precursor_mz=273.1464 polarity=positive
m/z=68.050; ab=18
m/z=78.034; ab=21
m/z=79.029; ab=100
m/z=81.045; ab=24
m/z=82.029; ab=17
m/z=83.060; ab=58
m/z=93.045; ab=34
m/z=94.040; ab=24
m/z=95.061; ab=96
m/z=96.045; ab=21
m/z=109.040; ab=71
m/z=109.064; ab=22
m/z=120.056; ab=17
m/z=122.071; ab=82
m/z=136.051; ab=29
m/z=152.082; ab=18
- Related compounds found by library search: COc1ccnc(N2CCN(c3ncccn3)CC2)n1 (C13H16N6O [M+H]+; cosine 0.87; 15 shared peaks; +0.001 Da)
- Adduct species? [M+H]+
- Elemental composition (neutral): C13H16N6O
- Substructures: methoxy, piperazine, pyrimidine
- Which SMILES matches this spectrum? COc1ccnc(N2CCN(c3cnccn3)CC2)n1
- Which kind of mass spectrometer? Bruker timsTOF Pro 2
- Which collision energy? 60 eV
- CCS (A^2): 163.6
